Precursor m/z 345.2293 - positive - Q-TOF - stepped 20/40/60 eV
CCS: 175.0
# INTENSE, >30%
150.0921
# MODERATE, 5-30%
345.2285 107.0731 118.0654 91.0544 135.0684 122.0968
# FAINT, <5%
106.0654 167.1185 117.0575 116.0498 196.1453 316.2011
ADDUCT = [M+H]+
FORMULA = C19H28N4O2
GROUPS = methoxy, secondary amine, pyridine, pyrazole
SMILES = COc1cc(C)c(CNCC2CCCOC2c2ccnn2C)c(C)n1
